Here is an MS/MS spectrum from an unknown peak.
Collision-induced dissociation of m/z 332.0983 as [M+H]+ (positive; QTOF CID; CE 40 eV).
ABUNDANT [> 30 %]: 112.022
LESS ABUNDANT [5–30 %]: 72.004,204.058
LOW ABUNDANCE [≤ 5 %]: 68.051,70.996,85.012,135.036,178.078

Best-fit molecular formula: C15H14FN5OS
What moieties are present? amide, benzene ring, thiazole, aryl fluoride
Propose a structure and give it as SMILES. Cc1csc(CNC(=O)c2nc(C)n(-c3ccc(F)cc3)n2)n1
